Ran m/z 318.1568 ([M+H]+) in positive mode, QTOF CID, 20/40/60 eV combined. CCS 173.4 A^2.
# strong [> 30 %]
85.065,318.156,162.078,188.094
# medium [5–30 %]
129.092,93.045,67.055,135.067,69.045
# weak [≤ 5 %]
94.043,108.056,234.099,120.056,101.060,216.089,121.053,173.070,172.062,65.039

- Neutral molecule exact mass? 317.1488
- Can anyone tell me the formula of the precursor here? C15H20N5O3+
- Composition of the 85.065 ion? C5H9O+
- Which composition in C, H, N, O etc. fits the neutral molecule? C15H19N5O3
- Which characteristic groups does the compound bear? amide, pyrazole, pyrimidine
- Elucidated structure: C(C)(OCC1CCCO1)C(=O)Nc1cncnc1-n1cccn1
- Compound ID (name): 2-[(oxolan-2-yl)methoxy]-N-[4-(1H-pyrazol-1-yl)pyrimidin-5-yl]propanamide
